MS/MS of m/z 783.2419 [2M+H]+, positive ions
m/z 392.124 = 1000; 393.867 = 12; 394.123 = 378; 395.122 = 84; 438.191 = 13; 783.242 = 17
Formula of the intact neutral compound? C18H21ClF3NO3
Instrument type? Bruker timsTOF Pro 2
Which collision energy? 20 eV
CCS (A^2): 262.5
